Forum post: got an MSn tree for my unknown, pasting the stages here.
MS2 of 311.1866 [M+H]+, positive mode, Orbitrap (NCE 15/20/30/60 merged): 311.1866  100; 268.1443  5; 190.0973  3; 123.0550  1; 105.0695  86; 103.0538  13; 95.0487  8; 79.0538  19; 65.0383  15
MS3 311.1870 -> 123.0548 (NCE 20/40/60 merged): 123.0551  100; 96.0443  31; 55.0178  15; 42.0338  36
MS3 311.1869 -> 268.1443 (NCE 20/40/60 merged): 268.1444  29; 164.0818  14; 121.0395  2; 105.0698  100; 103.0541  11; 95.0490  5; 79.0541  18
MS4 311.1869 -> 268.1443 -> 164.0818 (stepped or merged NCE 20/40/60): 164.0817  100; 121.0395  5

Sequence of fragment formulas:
C18H23N4O+ -(C12H16N2)-> C6H7N2O+
C18H23N4O+ -(C2H5N)-> C16H18N3O+ -(C8H8)-> C8H10N3O+
Which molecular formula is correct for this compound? C18H22N4O. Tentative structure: Cc1nnccc1C(=O)N1CCN(CCc2ccccc2)CC1.
